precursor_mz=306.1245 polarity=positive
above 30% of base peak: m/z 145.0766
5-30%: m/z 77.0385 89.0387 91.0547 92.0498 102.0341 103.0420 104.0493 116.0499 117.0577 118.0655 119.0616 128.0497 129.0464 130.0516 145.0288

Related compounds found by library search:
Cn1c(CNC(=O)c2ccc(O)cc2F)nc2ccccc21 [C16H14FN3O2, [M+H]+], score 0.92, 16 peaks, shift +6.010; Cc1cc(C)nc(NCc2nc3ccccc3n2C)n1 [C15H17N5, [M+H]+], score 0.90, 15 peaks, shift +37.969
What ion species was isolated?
[M+H]+
Possible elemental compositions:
C18H15N3O2 (+2.6 ppm), C8H22ClFN5O2P (-3.7 ppm), C10H19N5O4S (+4.7 ppm), C13H15F4N3O (+6.9 ppm); 37 CHNOPSFCl formulas within 10 ppm
Formula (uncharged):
C18H15N3O2
Formula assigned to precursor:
C18H16N3O2+
Fragment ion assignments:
145.0766 C9H9N2+; 145.0288 C9H5O2+; 128.0497 C9H6N+; 89.0387 C7H5+; 77.0385 C6H5+
Loss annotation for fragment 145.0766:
C9H7NO2
Which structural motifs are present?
amide; benzene ring; furan; imidazole
SMILES:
Cn1c(CNC(=O)c2cc3ccccc3o2)nc2ccccc21
Which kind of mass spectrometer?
Bruker timsTOF Pro 2
Energy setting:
60 eV
CCS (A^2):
175.7
